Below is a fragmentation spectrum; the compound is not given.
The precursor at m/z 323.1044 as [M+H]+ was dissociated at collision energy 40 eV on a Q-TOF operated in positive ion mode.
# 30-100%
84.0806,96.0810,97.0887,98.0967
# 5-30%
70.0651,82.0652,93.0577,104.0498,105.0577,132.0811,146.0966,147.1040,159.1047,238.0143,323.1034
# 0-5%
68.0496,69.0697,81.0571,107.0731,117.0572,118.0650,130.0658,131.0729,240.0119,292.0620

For [M+H]+ the neutral molecule weighs 323.1044 - 1.0073 = 322.0971.
Taking C13H17F3N2O2S from the 68 candidates at 10 ppm (+2.6 ppm error, RDBE 5).
Proposed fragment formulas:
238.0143 C8H7F3NO2S+, loss of C5H11N
159.1047 C11H13N+, loss of C2H5F3NO2S
146.0966 C10H12N+, loss of C3H6F3NO2S
98.0967 C6H12N+, loss of C7H6F3NO2S
97.0887 C6H11N+, loss of C7H7F3NO2S
96.0810 C6H10N+, loss of C7H8F3NO2S
84.0806 C5H10N+, loss of C8H8F3NO2S
82.0652 C5H8N+, loss of C8H10F3NO2S
70.0651 C4H8N+, loss of C9H10F3NO2S; pyrrolinium (proline/pyrrolidine immonium)
Possible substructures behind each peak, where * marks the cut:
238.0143 *CNc1ccccc1S(=O)(=O)C(F)(F)F
98.0967 *CC1CCN(C)C1
97.0887 *CC1CCN(C)C1
96.0810 *CC1CCN(C)C1
Solution: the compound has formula C13H17F3N2O2S and SMILES CN1CCC(CNc2ccccc2S(=O)(=O)C(F)(F)F)C1.
